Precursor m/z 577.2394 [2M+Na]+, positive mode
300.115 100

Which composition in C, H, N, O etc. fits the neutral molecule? C14H19N3OS. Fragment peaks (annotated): 300.115 C14H19N3NaOS+. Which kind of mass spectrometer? Bruker timsTOF Pro 2. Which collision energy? 40 eV. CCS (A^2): 234.2.
